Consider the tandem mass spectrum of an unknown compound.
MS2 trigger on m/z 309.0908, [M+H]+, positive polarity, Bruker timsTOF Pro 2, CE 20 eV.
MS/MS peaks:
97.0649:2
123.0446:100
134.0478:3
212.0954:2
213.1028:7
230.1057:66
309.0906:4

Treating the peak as [M+H]+ leaves a neutral of 309.0908 - 1.0073 = 308.0835 Da.
For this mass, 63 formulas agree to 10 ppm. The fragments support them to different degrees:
C14H16N2O4S +1.4 ppm, 100%
C13H18ClFO5 +2.7 ppm, 100%
C12H18FO6P +3.3 ppm, 100%
C12H21O5PS -3.9 ppm, 100%
C13H21ClO4S -4.5 ppm, 100%
Although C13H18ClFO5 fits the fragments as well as C14H16N2O4S does, the formula is C14H16N2O4S (+1.4 ppm, RDBE 8).
Fragment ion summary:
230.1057 C13H14N2O2+, loss of CH3O2S
213.1028 C13H13N2O+, loss of CH4O3S
123.0446 C7H7O2+, loss of C7H10N2O2S
Structural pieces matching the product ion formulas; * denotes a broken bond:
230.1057 *Nc1ccccc1NC(=O)c1ccc(CC)o1
123.0446 *C(=O)c1ccc(CC)o1
Structure: CCc1ccc(C(=O)Nc2ccccc2NS(C)(=O)=O)o1 (C14H16N2O4S).
